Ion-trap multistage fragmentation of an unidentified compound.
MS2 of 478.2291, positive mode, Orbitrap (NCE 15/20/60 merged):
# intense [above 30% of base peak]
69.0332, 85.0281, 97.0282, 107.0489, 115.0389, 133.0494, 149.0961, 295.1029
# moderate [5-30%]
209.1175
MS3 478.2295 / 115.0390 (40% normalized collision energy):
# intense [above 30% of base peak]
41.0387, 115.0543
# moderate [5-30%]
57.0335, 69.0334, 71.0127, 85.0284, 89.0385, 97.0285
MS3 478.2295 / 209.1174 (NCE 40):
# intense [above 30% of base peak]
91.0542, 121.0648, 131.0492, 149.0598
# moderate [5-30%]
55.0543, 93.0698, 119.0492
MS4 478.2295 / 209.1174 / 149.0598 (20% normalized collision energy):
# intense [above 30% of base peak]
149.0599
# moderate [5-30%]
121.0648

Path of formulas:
C21H36NO11+, minus C16H29NO8 gives C5H7O3+
C21H36NO11+, minus C9H19NO8 gives C12H17O3+, minus C3H8O gives C9H9O2+
Question: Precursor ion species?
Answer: [M+NH4]+
Question: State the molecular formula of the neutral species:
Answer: C21H32O11
Question: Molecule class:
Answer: Fatty acyl glycosides
Question: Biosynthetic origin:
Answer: Shikimates and Phenylpropanoids; Phenylethanoids (C6-C2)
Question: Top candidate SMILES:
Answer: CC(CCc1ccc(O)cc1)OC1OC(COC2OCC(O)(CO)C2O)C(O)C(O)C1O
